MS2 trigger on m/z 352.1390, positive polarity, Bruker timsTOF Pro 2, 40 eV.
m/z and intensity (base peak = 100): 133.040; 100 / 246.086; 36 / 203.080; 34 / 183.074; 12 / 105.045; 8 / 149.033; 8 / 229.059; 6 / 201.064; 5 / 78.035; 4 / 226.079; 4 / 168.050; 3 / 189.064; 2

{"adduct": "[M+H]+", "formula": "C16H16F3N5O", "groups": "amide; nitrile; piperidine; imidazole; trifluoromethyl", "smiles": "Cn1cc(C#N)cc1C(=O)N1CCCC(c2ncc(C(F)(F)F)[nH]2)C1"}
